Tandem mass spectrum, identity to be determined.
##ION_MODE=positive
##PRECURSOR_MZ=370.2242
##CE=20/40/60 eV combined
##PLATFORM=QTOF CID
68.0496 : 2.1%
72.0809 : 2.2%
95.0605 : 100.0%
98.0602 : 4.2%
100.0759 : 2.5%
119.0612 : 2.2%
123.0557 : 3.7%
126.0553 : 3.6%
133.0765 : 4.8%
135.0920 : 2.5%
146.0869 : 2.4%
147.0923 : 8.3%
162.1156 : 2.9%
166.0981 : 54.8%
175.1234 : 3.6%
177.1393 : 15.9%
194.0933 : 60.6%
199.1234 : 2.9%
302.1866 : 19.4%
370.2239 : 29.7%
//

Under [M+H]+, neutral M equals 370.2242 - 1.0073 = 369.2169 Da.
34 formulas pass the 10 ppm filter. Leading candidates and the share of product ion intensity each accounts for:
C20H27N5O2 +1.2 ppm, 99%
C17H28FN5O3 -1.9 ppm, 92%
C18H32N3O3P -3.3 ppm, 92%
C17H31N5O2S -7.9 ppm, 93%
With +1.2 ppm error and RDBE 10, C20H27N5O2 fits the fragments better than the alternatives.
With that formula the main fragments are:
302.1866 C17H24N3O2+, loss of C3H4N2
194.0933 C9H12N3O2+, loss of C11H16N2
177.1393 C11H17N2+, loss of C9H11N3O2
166.0981 C8H12N3O+, loss of C12H16N2O
147.0923 C9H11N2+, loss of C11H17N3O2
133.0765 C8H9N2+, loss of C12H19N3O2
95.0605 C5H7N2+, loss of C15H21N3O2
Parts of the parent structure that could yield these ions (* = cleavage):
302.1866 *C(C)C(=O)N(C)CC(=O)N1CC(C)CN(C)c2ccccc21
194.0933 *C(=O)CN(C)C(=O)C(C)n1cccn1
177.1393 *N1CC(C)CN(C)c2ccccc21
166.0981 *CN(C)C(=O)C(C)n1cccn1
Best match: CC1CN(C)c2ccccc2N(C(=O)CN(C)C(=O)C(C)n2cccn2)C1 [C20H27N5O2]
Record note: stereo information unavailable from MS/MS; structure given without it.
